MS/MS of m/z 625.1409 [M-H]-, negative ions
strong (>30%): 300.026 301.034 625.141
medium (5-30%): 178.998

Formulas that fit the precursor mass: C18H31F4N8O6PS2 (0.0 ppm), C27H30O17 (-0.2 ppm), C19H38Cl2F2N2O12S (-1.4 ppm), C27H28Cl2N10O2S (-2.0 ppm), C28H28FN6O6PS (-4.9 ppm); 556 CHNOPSFCl formulas within 5 ppm. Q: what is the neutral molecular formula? C27H30O17. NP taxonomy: Shikimates and Phenylpropanoids; Flavonoids; Flavonols. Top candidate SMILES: O=c1c(OC2OC(CO)C(OC3OC(CO)C(O)C(O)C3O)C(O)C2O)c(-c2ccc(O)c(O)c2)oc2cc(O)cc(O)c12. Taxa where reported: Prunus persica, Prunus dulcis, Prunus avium. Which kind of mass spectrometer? Orbitrap ID-X. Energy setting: NCE 20.
